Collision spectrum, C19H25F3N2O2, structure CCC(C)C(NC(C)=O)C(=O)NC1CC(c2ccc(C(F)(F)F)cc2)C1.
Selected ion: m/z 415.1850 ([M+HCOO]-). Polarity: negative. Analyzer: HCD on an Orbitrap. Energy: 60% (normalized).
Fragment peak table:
# Peak m/z, int %, Ion
41.9981, 5, CNO-
44.9977, 54, 
128.1076, 2, C7H14NO-
129.1028, 26, C6H13N2O-
139.0872, 4, C7H11N2O-
153.1027, 4, C8H13N2O-
154.0868, 3, C8H12NO2-
155.1184, 100, C8H15N2O-
327.1685, 4, C17H22F3N2O-
